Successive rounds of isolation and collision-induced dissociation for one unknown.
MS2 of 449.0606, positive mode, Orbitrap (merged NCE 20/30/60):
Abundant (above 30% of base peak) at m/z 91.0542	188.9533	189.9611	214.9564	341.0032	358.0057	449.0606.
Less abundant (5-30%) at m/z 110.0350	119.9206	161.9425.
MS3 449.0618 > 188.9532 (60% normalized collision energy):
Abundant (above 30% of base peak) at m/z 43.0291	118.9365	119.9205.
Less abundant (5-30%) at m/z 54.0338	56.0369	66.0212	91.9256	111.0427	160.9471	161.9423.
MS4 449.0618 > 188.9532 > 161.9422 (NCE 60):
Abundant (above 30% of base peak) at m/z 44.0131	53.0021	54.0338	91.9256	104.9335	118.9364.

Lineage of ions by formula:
C22H18BrN4O2+ -(C18H14NO)-> C4H4BrN3O+ -(CHN)-> C3H3BrN2O+
{"adduct": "[M+H]+", "formula": "C22H17BrN4O2", "smiles": "O=c1[nH]ncc(NN=Cc2c(OCc3ccccc3)ccc3ccccc23)c1Br"}
